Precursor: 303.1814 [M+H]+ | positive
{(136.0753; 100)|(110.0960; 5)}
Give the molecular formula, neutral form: C16H22N4O2
Interpreted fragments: 136.0753 C8H10NO+, 110.0960 C7H12N+
Structure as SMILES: Cc1nc(C2(NC(=O)c3cccn3C(C)C)CCCC2)no1
Instrument: Orbitrap ID-X
Energy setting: NCE 20%
